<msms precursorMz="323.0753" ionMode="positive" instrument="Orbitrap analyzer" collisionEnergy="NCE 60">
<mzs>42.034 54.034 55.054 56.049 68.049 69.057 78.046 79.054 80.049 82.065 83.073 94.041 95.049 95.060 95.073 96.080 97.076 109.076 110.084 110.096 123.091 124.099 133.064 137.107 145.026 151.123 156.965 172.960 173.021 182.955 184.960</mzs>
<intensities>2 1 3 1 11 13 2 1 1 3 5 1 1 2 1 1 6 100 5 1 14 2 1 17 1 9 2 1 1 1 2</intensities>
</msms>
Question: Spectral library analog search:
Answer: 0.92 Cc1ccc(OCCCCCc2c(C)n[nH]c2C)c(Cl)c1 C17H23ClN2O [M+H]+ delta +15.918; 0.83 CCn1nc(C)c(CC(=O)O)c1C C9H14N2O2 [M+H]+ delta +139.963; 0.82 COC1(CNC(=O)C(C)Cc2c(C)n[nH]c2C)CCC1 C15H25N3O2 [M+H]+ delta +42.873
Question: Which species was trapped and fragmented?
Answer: [M+H]+
Question: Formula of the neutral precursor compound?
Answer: C15H19BrN2O
Question: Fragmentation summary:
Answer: 151.123 C9H15N2+, 137.107 C8H13N2+, 123.091 C7H11N2+, 109.076 C6H9N2+, 97.076 C5H9N2+
Question: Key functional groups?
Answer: benzene ring, pyrazole, aryl bromide
Question: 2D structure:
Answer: Cc1n[nH]c(C)c1CCCCOc1ccc(Br)cc1
